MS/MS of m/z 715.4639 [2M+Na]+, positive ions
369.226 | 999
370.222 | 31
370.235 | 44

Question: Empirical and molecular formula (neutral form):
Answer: C19H30N4O2
Question: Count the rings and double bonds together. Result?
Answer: 7
Question: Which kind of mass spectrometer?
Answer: Bruker timsTOF Pro 2
Question: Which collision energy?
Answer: 20 eV
Question: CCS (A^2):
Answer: 277.5
